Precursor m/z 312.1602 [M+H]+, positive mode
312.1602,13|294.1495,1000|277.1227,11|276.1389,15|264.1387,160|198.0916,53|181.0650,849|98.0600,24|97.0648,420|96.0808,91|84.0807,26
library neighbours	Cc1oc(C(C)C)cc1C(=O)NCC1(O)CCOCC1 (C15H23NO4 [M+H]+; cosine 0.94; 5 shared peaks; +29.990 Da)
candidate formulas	C16H22FNO4 (-1.2 ppm), C11H23ClFN5O2 (+1.6 ppm), C19H21NO3 (+2.5 ppm), C9H22FN7O2S (-3.4 ppm), C9H19F2N7O3 (+3.8 ppm); 14 CHNOPSFCl formulas within 5 ppm
formula	C19H21NO3
precursor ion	C19H22NO3+
smiles	O=C(NCC1(O)CCOCC1)c1ccc(-c2ccccc2)cc1
instrument	Orbitrap ID-X
collision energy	NCE 20
